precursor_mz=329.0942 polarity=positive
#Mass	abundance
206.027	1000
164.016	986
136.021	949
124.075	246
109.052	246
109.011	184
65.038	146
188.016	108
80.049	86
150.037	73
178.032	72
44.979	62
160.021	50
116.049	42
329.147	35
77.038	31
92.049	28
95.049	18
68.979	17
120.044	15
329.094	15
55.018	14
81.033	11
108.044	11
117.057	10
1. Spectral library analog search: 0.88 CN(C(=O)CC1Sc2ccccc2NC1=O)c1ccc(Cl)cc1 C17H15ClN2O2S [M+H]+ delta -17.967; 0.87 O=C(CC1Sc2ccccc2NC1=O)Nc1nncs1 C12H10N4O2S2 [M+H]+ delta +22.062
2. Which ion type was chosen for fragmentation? [M+H]+
3. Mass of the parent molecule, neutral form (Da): 328.0882
4. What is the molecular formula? C17H16N2O3S
5. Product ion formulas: 206.027 C10H8NO2S+; 164.016 C8H6NOS+; 136.021 C7H6NS+
6. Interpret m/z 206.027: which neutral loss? C7H9NO
7. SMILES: COc1ccccc1NC(=O)CC1Sc2ccccc2NC1=O
8. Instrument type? Orbitrap ID-X, MSn scans merged into one pseudo-MS2
9. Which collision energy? NCE 15/20/40/60 merged
